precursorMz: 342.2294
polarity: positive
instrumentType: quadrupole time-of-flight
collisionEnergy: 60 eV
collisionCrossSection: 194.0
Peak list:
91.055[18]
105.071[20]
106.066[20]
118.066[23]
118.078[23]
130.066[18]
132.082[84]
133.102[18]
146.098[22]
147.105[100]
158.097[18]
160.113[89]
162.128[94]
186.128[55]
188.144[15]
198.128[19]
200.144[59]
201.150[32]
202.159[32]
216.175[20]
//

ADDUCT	[M+H]+
FORMULA	C19H27N5O
SMILES	Cc1n[nH]nc1C(=O)NC1CCN(c2ccc(C(C)(C)C)cc2)CC1
